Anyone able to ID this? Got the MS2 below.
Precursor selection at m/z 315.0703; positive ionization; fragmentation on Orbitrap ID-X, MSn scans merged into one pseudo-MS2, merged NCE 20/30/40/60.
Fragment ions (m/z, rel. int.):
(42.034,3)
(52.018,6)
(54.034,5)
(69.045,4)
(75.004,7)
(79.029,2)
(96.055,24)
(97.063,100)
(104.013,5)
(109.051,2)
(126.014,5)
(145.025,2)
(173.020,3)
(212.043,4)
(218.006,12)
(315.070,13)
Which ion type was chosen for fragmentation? [M+H]+
Which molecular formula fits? C12H9F3N4O3
Compute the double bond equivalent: 9
Any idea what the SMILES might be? c1(C(F)(F)F)ccc(C(=O)Nc2ccn(C)n2)c([N+](=O)[O-])c1
